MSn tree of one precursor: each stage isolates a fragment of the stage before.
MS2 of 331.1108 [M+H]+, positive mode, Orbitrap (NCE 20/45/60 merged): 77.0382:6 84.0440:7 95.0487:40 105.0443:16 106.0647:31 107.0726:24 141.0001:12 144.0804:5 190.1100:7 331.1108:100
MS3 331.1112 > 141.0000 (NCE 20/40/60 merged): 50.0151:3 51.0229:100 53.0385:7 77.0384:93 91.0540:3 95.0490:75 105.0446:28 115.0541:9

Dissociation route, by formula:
C17H19N2O3S+ -(C11H14N2O)-> C6H5O2S+
{"formula": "C17H18N2O3S", "smiles": "O=C1CC(CNS(=O)(=O)c2ccccc2)CN1c1ccccc1"}
